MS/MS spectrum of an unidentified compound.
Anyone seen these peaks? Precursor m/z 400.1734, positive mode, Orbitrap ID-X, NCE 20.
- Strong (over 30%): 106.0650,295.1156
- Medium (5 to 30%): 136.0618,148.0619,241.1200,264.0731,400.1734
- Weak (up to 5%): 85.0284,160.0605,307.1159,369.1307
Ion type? [M+H]+
Determine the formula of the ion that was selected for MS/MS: C18H22N7O4+
Which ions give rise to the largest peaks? 295.1156 C11H15N6O4+, 241.1200 C12H13N6+, 106.0650 C7H8N+
Fragment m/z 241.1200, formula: C12H13N6+
Anything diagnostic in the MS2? 136.0618 = protonated adenine
Formula: C18H21N7O4
Total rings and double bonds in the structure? 12
What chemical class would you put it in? Purine nucleosides
Give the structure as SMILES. CNC(=O)C1OC(n2cnc3c(NCc4ccc(N)cc4)ncnc32)C(O)C1O
Structure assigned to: Ab-meca
